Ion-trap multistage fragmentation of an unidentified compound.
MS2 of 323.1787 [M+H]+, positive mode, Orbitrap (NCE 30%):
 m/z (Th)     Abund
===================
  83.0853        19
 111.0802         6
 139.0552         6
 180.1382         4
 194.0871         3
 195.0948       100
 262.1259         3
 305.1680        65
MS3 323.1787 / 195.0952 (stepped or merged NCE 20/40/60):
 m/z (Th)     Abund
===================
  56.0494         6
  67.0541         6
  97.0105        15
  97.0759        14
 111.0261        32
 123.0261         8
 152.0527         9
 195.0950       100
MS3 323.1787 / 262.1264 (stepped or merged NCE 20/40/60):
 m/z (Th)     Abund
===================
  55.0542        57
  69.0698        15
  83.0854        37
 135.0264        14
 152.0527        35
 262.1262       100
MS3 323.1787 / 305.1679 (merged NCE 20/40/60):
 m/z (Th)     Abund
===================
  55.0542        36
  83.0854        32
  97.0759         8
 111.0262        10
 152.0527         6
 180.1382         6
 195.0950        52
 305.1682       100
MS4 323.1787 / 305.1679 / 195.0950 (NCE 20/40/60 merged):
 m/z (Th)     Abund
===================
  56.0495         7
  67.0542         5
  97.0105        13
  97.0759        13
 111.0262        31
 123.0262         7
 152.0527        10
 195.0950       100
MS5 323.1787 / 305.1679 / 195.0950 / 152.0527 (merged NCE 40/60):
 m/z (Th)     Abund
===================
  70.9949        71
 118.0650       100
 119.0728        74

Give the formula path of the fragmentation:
C17H27N2O2S+, minus C7H12O2 gives C10H15N2S+
C17H27N2O2S+, minus C2H7NO gives C15H20NOS+
C17H27N2O2S+, minus H2O gives C17H25N2OS+, minus C7H10O gives C10H15N2S+, minus C2H5N gives C8H10NS+
1. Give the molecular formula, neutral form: C17H26N2O2S
2. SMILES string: O=C(CC1CCCC1)N1CCN(CC(O)c2cccs2)CC1
